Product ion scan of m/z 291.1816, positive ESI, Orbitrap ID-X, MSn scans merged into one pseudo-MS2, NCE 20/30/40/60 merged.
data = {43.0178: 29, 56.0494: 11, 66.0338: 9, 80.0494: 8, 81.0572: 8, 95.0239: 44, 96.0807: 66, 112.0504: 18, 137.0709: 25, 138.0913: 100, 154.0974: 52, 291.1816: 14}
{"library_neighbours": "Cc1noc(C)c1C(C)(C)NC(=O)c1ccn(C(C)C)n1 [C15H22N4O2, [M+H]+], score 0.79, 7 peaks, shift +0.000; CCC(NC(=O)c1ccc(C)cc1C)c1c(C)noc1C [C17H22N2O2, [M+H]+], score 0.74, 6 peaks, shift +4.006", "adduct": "[M+H]+", "formula": "C15H22N4O2", "precursor_ion": "C15H23N4O2+", "smiles": "Cc1noc(C)c1C(C)(C)NC(=O)c1cnn(C(C)C)c1"}
